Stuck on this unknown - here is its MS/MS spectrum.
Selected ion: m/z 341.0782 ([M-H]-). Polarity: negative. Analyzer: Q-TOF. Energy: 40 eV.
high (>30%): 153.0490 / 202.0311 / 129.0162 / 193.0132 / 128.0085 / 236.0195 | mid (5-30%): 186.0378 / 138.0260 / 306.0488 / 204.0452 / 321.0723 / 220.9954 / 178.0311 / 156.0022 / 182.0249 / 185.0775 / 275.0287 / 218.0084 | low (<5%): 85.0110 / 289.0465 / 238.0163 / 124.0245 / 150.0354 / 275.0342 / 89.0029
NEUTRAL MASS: 342.0850
NEUTRAL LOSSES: FH (hydrogen fluoride) to 321.0723
FORMULA: C15H16F2N2O3S
RDBE: 8
SMILES: c1(C(C)OC)nc(CN(C)C(=O)c2c(O)cc(F)cc2F)cs1
